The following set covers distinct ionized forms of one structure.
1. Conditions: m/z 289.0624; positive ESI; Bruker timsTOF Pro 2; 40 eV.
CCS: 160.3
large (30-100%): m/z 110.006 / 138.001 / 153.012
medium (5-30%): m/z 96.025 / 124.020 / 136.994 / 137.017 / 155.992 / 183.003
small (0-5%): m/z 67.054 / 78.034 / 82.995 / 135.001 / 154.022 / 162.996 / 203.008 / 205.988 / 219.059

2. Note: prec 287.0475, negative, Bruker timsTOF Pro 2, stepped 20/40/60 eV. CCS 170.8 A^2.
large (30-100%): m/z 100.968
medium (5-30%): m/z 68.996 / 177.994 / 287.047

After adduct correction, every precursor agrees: 288.0551 from 289.0624 as [M+H]+, 288.0548 from 287.0475 as [M-H]-.
Which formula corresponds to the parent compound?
C12H11F3N2OS
Fragment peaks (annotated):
from the [M+H]+ precursor, 183.003 C7H4FN2OS+, 153.012 C6H5N2OS+, 138.001 C6H4NOS+, 137.017 C6H5N2S+, 110.006 C5H4NS+
What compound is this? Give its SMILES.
O=C(NC1CC=CC1)c1cccnc1SC(F)(F)F
